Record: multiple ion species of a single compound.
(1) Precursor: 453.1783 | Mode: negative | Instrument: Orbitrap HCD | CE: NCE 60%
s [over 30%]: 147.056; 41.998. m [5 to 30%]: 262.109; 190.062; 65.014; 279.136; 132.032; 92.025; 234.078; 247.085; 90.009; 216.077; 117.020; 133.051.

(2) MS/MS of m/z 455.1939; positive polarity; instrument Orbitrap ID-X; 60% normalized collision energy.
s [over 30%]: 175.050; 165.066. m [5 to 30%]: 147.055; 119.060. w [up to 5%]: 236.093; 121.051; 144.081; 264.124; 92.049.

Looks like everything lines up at 454.1856 from 453.1783 as [M-H]-; 454.1866 from 455.1939 as [M+H]+ neutral.
{"formula": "C24H22N8O2", "fragments": "from the [M-H]- precursor, 279.136 C15H15N6-; 262.109 C15H12N5-; 190.062 C9H8N3O2-; 147.056 C8H7N2O-; 41.998 CNO-", "smiles": "Cn1c(=O)[nH]c2ccc(C(=O)NCCC3CN(c4ncnc5[nH]ncc45)c4ccccc43)cc21"}
